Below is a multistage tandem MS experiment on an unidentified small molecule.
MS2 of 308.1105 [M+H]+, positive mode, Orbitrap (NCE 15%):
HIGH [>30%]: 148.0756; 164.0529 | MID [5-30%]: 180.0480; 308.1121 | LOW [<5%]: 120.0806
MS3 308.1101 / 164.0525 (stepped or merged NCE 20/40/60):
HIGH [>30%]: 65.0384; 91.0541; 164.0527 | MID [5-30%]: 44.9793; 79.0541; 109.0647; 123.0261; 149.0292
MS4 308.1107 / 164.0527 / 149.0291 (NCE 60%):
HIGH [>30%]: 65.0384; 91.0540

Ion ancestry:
C19H18NOS+, minus C10H8O gives C9H10NS+, minus CH3 gives C8H7NS+
Elemental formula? C19H17NOS. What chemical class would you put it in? Benzenoids > Naphthalenes. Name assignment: tolnaftate. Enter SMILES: c1cc(OC(=S)N(C)c2cccc(C)c2)cc2ccccc12.
